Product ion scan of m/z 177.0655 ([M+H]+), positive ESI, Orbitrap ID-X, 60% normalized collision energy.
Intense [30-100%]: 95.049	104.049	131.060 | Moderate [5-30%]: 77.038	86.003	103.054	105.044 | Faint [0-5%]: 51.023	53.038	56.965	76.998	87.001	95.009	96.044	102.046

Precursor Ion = C9H9N2O2+
Formula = C9H8N2O2
Smiles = O=C(O)Cc1[nH]nc2ccccc12
Name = 2-(1H-indazol-3-yl)acetic acid
